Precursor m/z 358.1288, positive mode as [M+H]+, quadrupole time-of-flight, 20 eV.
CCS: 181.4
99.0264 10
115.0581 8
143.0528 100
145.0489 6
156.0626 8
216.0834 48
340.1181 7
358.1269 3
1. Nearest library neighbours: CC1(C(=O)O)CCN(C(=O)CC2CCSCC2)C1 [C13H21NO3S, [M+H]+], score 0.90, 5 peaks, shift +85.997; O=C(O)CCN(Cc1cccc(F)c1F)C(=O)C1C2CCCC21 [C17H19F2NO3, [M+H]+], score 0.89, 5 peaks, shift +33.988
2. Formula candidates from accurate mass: C17H21F2NO3S (+1.4 ppm), C9H21Cl2N9O2 (+5.6 ppm), C8H20F4N5O4P (+7.3 ppm), C14H23Cl2F2N3O (+8.1 ppm); 75 CHNOPSFCl formulas within 10 ppm
3. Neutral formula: C17H21F2NO3S
4. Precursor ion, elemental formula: C17H22F2NO3S+
5. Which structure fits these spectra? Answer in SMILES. O=C(O)CCN(Cc1cccc(F)c1F)C(=O)CC1CCSCC1
